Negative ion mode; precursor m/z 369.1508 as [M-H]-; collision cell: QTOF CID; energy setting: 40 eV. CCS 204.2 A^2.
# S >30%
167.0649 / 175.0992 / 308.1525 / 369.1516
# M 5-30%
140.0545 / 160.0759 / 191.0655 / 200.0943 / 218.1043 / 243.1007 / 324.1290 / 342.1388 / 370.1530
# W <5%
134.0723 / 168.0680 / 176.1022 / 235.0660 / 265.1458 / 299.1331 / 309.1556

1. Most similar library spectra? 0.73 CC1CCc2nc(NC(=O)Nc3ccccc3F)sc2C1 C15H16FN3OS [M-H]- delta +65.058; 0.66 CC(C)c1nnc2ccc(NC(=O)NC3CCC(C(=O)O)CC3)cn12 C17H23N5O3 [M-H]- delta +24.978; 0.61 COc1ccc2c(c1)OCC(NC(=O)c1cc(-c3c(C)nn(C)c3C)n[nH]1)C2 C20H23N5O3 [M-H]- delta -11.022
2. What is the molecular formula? C18H22N6OS
3. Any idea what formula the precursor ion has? C18H21N6OS-
4. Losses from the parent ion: CHN (hydrogen cyanide) to 342.1388
5. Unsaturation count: 11
6. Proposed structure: Cc1nn(C)c(C)c1-c1cc(C(=O)Nc2nc3c(s2)CCCCC3)[nH]n1
